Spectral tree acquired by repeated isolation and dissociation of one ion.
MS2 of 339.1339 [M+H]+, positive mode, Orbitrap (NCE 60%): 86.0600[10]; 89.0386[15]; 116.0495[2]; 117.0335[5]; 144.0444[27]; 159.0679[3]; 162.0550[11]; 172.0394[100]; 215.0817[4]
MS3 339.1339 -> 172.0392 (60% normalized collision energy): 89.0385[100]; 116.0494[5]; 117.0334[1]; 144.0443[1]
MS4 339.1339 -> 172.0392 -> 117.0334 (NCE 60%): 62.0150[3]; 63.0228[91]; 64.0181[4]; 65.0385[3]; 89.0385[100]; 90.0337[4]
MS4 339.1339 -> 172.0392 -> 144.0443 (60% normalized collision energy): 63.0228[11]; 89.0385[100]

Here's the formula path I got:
C19H19N2O4+ -(C9H13NO2)-> C10H6NO2+ -(C2HNO)-> C8H5O+
C19H19N2O4+ -(C9H13NO2)-> C10H6NO2+ -(CO)-> C9H6NO+
1. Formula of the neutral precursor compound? C19H18N2O4
2. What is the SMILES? c1(=O)[nH]cc(C(=O)N2CCOCC2c2ccc(C)o2)c2ccccc12
